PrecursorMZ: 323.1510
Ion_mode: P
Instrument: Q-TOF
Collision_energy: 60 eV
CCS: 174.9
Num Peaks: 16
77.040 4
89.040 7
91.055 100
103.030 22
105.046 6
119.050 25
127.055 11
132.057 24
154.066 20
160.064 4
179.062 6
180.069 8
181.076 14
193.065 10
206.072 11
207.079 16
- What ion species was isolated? [M+H]+
- Neutral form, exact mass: 322.1430
- Identify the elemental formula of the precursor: C18H19N4O2+
- Peak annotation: 206.072 C13H8N3+; 181.076 C12H9N2+; 180.069 C12H8N2+; 154.066 C11H8N+; 132.057 C7H6N3+; 119.050 C8H7O+; 103.030 C6H3N2+; 91.055 C7H7+
- Label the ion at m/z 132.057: C7H6N3+
- The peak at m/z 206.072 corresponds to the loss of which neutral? C5H11NO2
- Structurally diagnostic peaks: 91.055 = benzyl/tropylium
- Provide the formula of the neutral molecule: C18H18N4O2
- How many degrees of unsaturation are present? 12
- Detected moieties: amide, nitrile, benzene ring, pyridine, morpholine
- Top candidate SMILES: N#Cc1cccnc1NCc1cccc(C(=O)N2CCOCC2)c1
- So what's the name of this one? 2-({[3-(morpholine-4-carbonyl)phenyl]methyl}amino)pyridine-3-carbonitrile
